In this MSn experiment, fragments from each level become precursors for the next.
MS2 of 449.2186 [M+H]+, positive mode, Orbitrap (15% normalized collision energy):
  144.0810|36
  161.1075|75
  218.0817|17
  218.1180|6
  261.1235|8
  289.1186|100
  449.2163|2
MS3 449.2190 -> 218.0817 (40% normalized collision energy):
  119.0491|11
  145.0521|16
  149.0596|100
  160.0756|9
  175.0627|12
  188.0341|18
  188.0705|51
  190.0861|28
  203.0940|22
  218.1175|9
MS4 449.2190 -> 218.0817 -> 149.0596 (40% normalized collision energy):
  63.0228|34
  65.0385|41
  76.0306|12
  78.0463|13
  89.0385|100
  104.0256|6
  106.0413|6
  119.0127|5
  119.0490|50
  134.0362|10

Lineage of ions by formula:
C25H29N4O4+ -(C13H17N3O)-> C12H12NO3+
Formula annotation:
C25H28N4O4
Proposed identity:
N-((2S)-1-((2-(1H-indol-3-yl)ethyl)amino)-1-oxopropan-2-yl)-4,7-dimethoxy-1-methyl-1H-indole-2-carboxamide
Putative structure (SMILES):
COc1ccc(OC)c2c1cc(C(=O)NC(C)C(=O)NCCc1c[nH]c3ccccc13)n2C
